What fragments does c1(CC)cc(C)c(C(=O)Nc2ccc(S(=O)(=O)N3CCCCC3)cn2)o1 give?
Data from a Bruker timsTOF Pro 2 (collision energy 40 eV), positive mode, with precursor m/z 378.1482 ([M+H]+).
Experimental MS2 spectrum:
378.1493   2 C18H24N3O4S+, 360.1391   13 C18H22N3O3S+,
268.0757   3 C11H14N3O3S+, 247.1089   2,
148.0434   5 C5H10NO2S+, 137.0605   100 C8H9O2+,
111.0814   10 C7H11O+, 84.0818   9 C5H10N+
